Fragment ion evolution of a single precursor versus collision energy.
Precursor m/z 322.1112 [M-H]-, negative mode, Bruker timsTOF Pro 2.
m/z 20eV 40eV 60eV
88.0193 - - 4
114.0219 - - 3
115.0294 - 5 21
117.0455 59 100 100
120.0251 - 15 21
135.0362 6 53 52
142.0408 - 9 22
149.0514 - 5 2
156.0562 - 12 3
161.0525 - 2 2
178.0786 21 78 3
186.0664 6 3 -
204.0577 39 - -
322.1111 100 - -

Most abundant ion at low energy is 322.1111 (C17H13FN5O-); at high energy it is 117.0455 (C7H5N2-).
formula: C17H14FN5O
smiles: N#Cc1c(F)cccc1NCCNC(=O)c1c[nH]c2ncccc12
name: N-{2-[(2-cyano-3-fluorophenyl)amino]ethyl}-1H-pyrrolo[2,3-b]pyridine-3-carboxamide
